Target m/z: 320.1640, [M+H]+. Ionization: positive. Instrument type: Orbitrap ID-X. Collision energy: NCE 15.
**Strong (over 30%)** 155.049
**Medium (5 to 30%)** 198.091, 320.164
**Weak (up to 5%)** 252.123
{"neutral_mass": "319.1572", "formula": "C21H21NO2", "precursor_ion": "C21H22NO2+", "fragments": "198.091 C13H12NO+, 155.049 C11H7O+"}
